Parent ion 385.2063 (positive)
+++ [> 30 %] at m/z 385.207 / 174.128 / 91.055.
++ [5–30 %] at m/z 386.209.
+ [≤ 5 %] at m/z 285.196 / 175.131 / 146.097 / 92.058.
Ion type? [M+H]+. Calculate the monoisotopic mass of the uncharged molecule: 384.1984. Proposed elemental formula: C21H28N4OS. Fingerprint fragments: 91.055 = benzyl/tropylium. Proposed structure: O=C(Nc1nccs1)C1CCCN(C2CCN(Cc3ccccc3)CC2)C1. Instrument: Bruker timsTOF Pro 2. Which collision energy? stepped 20/40/60 eV. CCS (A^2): 189.1.
